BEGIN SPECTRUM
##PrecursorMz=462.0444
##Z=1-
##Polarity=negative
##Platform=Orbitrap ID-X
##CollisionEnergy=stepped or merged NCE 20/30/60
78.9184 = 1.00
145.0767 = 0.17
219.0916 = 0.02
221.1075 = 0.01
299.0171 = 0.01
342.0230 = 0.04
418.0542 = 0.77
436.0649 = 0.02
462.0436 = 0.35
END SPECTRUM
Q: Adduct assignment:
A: [M-H]-
Q: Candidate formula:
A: C23H18BrN3O3
Q: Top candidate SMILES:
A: Cc1cc(C=C(C#N)C(=O)Nc2cccc(Br)c2)c(C)n1-c1ccc(C(=O)O)cc1
